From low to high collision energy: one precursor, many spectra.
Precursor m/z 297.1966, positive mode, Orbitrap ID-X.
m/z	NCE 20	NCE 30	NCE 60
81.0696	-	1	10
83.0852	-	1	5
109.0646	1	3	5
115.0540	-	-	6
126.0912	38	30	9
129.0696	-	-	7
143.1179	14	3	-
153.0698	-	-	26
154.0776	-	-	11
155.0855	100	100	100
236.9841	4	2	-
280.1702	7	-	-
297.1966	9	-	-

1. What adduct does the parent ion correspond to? [M+H]+
2. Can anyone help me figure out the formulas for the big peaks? 155.0855 C12H11+; 154.0776 C12H10+; 153.0698 C12H9+; 143.1179 C7H15N2O+; 126.0912 C7H12NO+; 81.0696 C6H9+
3. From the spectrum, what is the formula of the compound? C19H24N2O
4. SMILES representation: C(=O)(NC(C)c1cccc2ccccc12)C1CCCC1CN
